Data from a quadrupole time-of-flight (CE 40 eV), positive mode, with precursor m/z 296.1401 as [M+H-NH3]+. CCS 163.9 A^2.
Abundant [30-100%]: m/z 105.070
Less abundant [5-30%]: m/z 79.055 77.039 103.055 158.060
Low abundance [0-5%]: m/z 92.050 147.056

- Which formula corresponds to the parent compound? C17H20N4O2
- Any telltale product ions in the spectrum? 77.039 = phenyl
- Which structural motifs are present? amide; imide; tertiary amine; urea; benzene ring; pyridine
- Can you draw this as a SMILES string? C(c1ccccn1)N(CC(=O)NC(N)=O)Cc1cccc(C)c1
- Identity: (2-{[(3-methylphenyl)methyl][(pyridin-2-yl)methyl]amino}acetyl)urea
